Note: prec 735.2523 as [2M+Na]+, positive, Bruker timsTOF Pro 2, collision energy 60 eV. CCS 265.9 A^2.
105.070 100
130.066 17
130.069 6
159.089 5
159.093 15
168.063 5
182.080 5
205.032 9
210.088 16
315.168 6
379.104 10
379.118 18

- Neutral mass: 356.1307
- Deduce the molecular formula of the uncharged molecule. C18H20N4O2S
- Write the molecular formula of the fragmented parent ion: C36H40N8NaO4S2+
- Give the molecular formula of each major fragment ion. 105.070 C8H9+
- RDBE: 11
- Proposed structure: Cc1ccc(CS(=O)(=O)Cc2nnnn2-c2c(C)cccc2C)cc1
